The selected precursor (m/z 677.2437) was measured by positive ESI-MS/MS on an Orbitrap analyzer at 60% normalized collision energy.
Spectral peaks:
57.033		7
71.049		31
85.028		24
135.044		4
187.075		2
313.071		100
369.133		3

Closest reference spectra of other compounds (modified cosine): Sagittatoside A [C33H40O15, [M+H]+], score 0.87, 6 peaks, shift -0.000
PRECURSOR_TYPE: [M+H]+
What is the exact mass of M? 676.2367
Give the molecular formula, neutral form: C33H40O15
Fragment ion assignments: 85.028 C4H5O2+; 71.049 C4H7O+; 57.033 C3H5O+
The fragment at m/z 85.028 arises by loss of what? C29H36O13
Predicted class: Flavonoid glycosides
Candidate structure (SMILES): COc1ccc(-c2oc3c(CC=C(C)C)c(OC4OC(CO)C(O)C(O)C4O)cc(O)c3c(=O)c2OC2OC(C)C(O)C(O)C2O)cc1
Compound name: Icariin
Exam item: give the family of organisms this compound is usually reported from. Berberidaceae
